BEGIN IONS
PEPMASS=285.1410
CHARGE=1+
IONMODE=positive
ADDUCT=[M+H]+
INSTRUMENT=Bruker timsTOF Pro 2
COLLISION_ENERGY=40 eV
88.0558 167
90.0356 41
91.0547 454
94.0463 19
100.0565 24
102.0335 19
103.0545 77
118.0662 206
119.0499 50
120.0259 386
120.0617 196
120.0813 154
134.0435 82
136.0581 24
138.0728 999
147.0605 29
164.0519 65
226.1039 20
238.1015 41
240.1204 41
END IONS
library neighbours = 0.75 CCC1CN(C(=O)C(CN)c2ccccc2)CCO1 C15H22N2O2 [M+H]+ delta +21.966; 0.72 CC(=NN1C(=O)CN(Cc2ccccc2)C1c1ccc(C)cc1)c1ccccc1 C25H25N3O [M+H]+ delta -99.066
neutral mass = 284.1336
formula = C14H18F2N2O2
smiles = NCC(C(=O)N1CCOCC(F)(F)C1)c1ccccc1
